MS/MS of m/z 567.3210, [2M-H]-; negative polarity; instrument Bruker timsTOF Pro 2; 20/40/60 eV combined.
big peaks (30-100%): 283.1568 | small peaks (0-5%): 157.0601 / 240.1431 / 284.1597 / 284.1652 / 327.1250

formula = C16H20N4O
fragments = 283.1568 C16H19N4O-
